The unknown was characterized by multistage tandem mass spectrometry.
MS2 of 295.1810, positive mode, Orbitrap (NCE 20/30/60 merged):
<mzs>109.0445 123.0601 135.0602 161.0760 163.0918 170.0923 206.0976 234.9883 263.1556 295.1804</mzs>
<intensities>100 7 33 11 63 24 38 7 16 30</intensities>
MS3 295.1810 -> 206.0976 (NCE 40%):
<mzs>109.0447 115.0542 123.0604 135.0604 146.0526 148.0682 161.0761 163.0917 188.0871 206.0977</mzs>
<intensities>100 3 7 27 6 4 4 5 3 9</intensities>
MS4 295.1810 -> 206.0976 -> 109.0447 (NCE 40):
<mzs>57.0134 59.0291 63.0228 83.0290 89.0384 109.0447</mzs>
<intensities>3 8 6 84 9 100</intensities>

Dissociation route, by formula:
C16H24FN2O2+ -(C4H11NO)-> C12H13FNO+ -(C5H7NO)-> C7H6F+
{"adduct": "[M+H]+", "formula": "C16H23FN2O2", "smiles": "COCC(C)NC(=O)N1CCC(Cc2ccc(F)cc2)C1"}
